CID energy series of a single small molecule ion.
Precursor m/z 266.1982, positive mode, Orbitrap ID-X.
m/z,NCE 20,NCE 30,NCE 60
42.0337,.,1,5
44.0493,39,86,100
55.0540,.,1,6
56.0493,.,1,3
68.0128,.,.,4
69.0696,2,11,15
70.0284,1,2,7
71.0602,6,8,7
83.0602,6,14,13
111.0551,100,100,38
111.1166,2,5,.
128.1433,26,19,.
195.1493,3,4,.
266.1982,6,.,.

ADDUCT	[M+H]+
FRAGMENTS	128.1433 C8H18N+, 69.0696 C5H9+, 44.0493 C2H6N+
FORMULA	C13H23N5O
SMILES	NCCn1cc(C(=O)NCCC2CCCCC2)nn1
